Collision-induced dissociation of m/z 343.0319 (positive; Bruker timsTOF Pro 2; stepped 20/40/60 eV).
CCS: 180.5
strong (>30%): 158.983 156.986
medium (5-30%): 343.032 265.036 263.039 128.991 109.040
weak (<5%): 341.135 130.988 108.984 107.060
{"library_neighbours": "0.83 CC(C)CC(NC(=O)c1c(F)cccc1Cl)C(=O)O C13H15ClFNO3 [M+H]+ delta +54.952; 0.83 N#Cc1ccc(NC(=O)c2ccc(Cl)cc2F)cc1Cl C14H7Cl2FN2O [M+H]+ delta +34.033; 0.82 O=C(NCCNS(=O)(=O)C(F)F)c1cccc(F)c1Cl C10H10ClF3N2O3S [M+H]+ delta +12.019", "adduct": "[M+H]+", "neutral_mass": "342.0241", "formula": "C14H12ClFN2O3S", "fragments": "263.039 C13H9ClFN2O+; 128.991 C6H3ClF+; 108.984 C6H2Cl+", "smiles": "c1cc(Cl)cc(F)c1C(=O)Nc1ccc(NS(C)(=O)=O)cc1"}
